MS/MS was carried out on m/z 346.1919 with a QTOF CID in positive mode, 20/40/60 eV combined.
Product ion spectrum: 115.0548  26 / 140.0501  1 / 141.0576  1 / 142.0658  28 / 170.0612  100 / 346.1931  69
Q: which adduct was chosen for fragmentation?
[M+H]+
Composition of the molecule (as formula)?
C22H23N3O
In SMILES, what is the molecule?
C(=O)(c1cccc2ccc(C)nc12)N1CCC(Cc2ccccn2)CC1
What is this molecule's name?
2-methyl-8-{4-[(pyridin-2-yl)methyl]piperidine-1-carbonyl}quinoline
